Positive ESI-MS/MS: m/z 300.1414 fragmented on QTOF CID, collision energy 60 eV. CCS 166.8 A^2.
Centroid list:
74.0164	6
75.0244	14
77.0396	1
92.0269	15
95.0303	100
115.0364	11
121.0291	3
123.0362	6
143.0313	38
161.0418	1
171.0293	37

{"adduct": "[M+H]+", "formula": "C15H19F2NO3", "groups": "amide; alcohol; benzene ring; piperidine", "smiles": "C1CN(C(=O)c2cccc(OC(F)F)c2)C(C)CC1CO", "name": "rac-[(2R,4R)-1-[3-(difluoromethoxy)benzoyl]-2-methylpiperidin-4-yl]methanol"}
